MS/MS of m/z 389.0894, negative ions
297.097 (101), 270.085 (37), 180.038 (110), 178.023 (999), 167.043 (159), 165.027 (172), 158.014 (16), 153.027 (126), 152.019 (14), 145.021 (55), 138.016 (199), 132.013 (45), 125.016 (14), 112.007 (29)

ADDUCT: [M-H]-
CANDIDATE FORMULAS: C19H20FN2O2PS (-0.1 ppm), C18H16F2N4O2S (+1.2 ppm), C11H21Cl2FN6O4 (-4.8 ppm), C14H18F4O8 (+7.4 ppm); 179 CHNOPSFCl formulas within 10 ppm
FORMULA: C18H16F2N4O2S
GROUPS: aniline nitrogen, sulfonamide, benzene ring, pyrimidine, aryl fluoride
SMILES: O=S1(=O)CCCN1c1cccc(CNc2ncnc3cc(F)c(F)cc23)c1
INSTRUMENT: Bruker timsTOF Pro 2
COLLISION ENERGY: 60 eV
CCS: 184.4
